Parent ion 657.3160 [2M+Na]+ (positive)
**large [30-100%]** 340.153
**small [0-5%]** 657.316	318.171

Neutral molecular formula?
C18H23NO4
Instrument:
Bruker timsTOF Pro 2
Which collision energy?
stepped 20/40/60 eV
CCS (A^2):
264.2
